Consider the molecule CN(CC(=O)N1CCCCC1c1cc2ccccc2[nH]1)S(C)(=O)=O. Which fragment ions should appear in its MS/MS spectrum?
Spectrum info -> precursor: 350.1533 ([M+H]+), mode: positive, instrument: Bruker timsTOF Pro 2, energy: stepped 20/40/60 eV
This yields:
|mz|norm. int.|ion|
|:---|:---|:---|
|84.0819|20|C5H10N+|
|122.0278|66|C3H8NO2S+|
|162.0591|11||
|184.1128|55|C13H14N+|
|219.0804|10||
|233.0961|100||
|350.1540|12|C17H24N3O3S+|
CCS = 176.1
